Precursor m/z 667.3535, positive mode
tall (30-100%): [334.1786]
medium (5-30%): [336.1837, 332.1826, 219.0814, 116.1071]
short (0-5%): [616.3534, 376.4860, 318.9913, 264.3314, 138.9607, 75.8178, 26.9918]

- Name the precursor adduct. [2M+H]+
- Assigned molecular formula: C14H27N3O4S
- Product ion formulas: 334.1786 C14H28N3O4S+; 116.1071 C6H14NO+
- Candidate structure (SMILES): CCC1COCCN1C(=O)NCC1CCN(S(C)(=O)=O)CC1
- Instrument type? Bruker timsTOF Pro 2
- Which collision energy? 40 eV
- CCS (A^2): 244.0
